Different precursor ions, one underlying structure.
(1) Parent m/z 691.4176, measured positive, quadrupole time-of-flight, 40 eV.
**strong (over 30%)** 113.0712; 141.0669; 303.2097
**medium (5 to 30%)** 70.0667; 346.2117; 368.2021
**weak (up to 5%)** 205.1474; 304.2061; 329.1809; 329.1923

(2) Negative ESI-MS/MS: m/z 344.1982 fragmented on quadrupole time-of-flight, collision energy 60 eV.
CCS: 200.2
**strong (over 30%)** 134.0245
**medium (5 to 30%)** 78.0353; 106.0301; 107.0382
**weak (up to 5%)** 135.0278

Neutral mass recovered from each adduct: 345.2052 from 691.4176 as [2M+H]+; 345.2055 from 344.1982 as [M-H]-.
Molecular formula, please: C19H27N3O3
Which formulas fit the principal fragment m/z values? from the [M-H]- precursor, 134.0245 C7H4NO2-; 107.0382 C6H5NO-; 106.0301 C6H4NO-; 78.0353 C5H4N-
Connectivity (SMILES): NC(=O)N1CCCC1C(=O)Nc1ccc(OCC2CCCCC2)cc1
Identified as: (2S)-N2-[4-(cyclohexylmethoxy)phenyl]pyrrolidine-1,2-dicarboxamide
